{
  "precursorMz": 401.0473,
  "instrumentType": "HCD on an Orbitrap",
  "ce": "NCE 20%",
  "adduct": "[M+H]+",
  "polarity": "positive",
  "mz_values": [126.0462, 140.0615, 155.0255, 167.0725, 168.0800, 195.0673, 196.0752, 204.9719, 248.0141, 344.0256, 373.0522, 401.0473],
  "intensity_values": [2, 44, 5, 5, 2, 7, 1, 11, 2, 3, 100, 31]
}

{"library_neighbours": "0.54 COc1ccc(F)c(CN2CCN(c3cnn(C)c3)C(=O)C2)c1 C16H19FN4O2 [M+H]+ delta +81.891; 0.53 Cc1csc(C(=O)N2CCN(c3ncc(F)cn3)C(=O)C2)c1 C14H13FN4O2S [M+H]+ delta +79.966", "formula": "C15H14ClFN4O4S", "fragments": "373.0522 C14H15ClFN4O3S+; 204.9719 C7H6ClO3S+; 140.0615 C6H7FN3+", "smiles": "COc1ccc(S(=O)(=O)N2CCN(c3ncc(F)cn3)C(=O)C2)cc1Cl"}
